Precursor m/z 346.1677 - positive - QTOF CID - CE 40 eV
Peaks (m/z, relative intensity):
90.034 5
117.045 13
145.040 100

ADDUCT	[M+H]+
FORMULA	C20H19N5O
GROUPS	amide; aniline nitrogen; nitrile; benzene ring; pyrazole
SMILES	N#Cc1ccccc1N1CCCN(C(=O)c2cccc3cn[nH]c23)CC1
